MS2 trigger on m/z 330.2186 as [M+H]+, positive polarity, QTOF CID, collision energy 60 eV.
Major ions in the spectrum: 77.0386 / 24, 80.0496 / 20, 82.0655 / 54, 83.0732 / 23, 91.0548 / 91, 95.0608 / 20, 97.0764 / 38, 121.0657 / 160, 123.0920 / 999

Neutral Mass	329.2103
Formula	C19H27N3O2
Fragments	123.0920 C7H11N2+, 121.0657 C8H9O+, 97.0764 C5H9N2+, 91.0548 C7H7+, 82.0655 C5H8N+
Groups	amide; methoxy; benzene ring; pyrazole
Smiles	COc1cccc(CC(C)(C)NC(=O)C(C)c2c(C)n[nH]c2C)c1
